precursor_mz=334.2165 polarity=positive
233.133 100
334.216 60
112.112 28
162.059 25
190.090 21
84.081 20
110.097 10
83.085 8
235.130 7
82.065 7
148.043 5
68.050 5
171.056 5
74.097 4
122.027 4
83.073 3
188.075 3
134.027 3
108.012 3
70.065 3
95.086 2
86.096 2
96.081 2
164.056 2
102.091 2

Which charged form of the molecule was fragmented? [M+H]+
Candidate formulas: C23H27NO (-0.1 ppm), C13H25F2N7O (+1.1 ppm), C15H31N3O3S (+1.8 ppm), C18H27F4N (+3.8 ppm); 16 CHNOPSFCl formulas within 10 ppm
Neutral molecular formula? C15H31N3O3S
Which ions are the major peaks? 233.133 C10H21N2O2S+; 190.090 C8H16NO2S+; 162.059 C6H12NO2S+; 112.112 C7H14N+; 110.097 C7H12N+; 84.081 C5H10N+; 83.085 C6H11+; 82.065 C5H8N+
So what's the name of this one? N,N-diethyl-2-[(3-ethyl-1-methanesulfonylpiperidin-4-yl)amino]propanamide
Canonical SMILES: S(C)(=O)(=O)N1CCC(NC(C)C(=O)N(CC)CC)C(CC)C1
Which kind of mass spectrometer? Bruker timsTOF Pro 2
Collision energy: 20/40/60 eV combined
CCS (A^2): 175.5
